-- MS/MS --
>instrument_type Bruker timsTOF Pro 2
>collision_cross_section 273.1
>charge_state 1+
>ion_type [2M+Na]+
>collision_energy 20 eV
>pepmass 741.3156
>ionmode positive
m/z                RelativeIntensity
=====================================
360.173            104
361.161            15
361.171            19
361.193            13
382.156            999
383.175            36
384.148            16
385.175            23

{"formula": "C19H22FN3O3"}
